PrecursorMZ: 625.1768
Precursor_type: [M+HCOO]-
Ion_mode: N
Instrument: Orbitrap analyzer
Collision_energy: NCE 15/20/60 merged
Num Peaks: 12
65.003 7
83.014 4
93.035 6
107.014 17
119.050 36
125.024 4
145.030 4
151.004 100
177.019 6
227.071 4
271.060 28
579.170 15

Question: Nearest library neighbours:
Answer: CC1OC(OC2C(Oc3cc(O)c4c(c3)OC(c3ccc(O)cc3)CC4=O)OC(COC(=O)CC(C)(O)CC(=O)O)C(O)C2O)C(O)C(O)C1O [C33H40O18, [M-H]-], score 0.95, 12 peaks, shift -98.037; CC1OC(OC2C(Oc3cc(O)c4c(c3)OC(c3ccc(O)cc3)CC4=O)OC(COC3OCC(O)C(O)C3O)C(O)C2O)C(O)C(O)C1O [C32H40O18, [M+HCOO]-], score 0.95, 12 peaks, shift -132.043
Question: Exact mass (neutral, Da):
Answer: 580.1792
Question: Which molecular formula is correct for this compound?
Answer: C27H32O14
Question: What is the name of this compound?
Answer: Naringenin-7-O-rutinoside
Question: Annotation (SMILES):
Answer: c1(O)cc(OC2OC(COC3OC(C)C(O)C(O)C3O)C(O)C(O)C2O)cc2c1C(=O)CC(c1ccc(O)cc1)O2
Question: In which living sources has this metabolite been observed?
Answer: Citrus reticulata, Citrus deliciosa, Citrus unshiu and 19 more
